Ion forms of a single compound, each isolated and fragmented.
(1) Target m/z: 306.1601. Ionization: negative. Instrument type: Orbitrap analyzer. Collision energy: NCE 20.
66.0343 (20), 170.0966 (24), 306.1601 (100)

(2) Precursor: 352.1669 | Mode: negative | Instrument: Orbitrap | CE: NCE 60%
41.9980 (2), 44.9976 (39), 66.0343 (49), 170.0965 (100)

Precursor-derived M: 307.1674 from 306.1601 as [M-H]-, 307.1687 from 352.1669 as [M+HCOO]-.
Formula:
C19H21N3O
Main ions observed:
from the [M-H]- precursor, 66.0343 C4H4N-
Give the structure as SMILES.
CC(C)c1cc(C(=O)NCCn2cccc2)c2ccccc2n1
